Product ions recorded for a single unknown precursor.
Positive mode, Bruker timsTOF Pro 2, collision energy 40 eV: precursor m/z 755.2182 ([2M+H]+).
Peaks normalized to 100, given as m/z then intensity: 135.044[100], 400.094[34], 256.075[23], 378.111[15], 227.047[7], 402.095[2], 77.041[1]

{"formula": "C17H19N3O5S", "smiles": "CNS(=O)(=O)c1cccc(CNC(=O)NCc2ccc3c(c2)OCO3)c1", "name": "3-[(1,3-dioxaindan-5-yl)methyl]-1-{[3-(methylsulfamoyl)phenyl]methyl}urea"}
